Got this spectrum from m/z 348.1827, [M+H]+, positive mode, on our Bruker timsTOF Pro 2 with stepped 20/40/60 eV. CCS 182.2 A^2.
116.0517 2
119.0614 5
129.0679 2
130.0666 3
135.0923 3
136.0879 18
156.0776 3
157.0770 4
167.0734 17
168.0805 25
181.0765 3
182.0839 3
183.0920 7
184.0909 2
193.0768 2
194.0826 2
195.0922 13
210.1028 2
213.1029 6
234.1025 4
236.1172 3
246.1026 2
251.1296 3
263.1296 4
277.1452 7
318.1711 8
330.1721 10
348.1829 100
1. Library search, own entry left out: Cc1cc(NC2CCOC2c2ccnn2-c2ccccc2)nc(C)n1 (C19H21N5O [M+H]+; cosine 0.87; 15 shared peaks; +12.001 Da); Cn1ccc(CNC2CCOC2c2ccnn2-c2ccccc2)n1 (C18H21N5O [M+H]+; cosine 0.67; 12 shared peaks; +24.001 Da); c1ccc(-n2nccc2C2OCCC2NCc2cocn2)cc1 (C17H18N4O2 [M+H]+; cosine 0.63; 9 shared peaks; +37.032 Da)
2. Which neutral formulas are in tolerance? C9H26FN7O4S (+0.9 ppm), C20H21N5O (+2.3 ppm), C19H26ClN3O (-2.9 ppm); 39 CHNOPSFCl formulas within 10 ppm
3. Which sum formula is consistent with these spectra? C20H21N5O
4. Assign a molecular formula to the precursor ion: C20H22N5O+
5. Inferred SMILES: c1ccc(-n2nccc2C2OCCC2Nc2ccnc(C3CC3)n2)cc1
